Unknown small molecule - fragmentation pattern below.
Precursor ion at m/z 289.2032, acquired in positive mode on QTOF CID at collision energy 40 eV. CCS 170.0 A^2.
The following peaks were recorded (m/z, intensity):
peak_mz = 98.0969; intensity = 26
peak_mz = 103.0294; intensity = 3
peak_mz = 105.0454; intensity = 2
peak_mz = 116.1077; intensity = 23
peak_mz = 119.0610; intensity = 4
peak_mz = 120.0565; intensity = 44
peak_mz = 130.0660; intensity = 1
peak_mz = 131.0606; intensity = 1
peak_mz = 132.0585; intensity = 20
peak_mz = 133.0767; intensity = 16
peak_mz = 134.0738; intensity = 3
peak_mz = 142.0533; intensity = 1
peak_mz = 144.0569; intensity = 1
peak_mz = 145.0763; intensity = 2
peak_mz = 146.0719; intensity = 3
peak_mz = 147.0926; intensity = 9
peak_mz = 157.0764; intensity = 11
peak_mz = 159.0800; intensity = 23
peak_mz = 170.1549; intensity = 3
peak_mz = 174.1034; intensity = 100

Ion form [M+H]+; neutral M computed as 289.2032 - 1.0073 = 288.1959.
Formula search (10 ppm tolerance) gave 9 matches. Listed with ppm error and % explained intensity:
C16H24N4O +3.2 ppm, 87%
C15H29ClN2O -3.2 ppm, 25%
C9H21FN10 +8.5 ppm, 56%
In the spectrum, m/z 116.1077 is attributed to C6H14NO+ from C16H24N4O, which C9H21FN10 cannot reproduce.
The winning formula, C16H24N4O, shows a +3.2 ppm deviation and RDBE 7.
Working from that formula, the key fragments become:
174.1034 C10H12N3+, loss of C6H13NO
157.0764 C10H9N2+, loss of C6H16N2O
147.0926 C9H11N2+, loss of C7H14N2O
120.0565 C6H6N3+, loss of C10H19NO
116.1077 C6H14NO+, loss of C10H11N3
98.0969 C6H12N+, loss of C10H13N3O
Fragment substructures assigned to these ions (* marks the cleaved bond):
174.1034 *C(C)(C)CNc1ncccc1C#N
147.0926 *c1cccnc1NCC(*)(C)C
120.0565 *Nc1ncccc1C#N
116.1077 *N1CC(C)OC(C)C1
So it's CC1CN(C(C)(C)CNc2ncccc2C#N)CC(C)O1, which fits C16H24N4O.
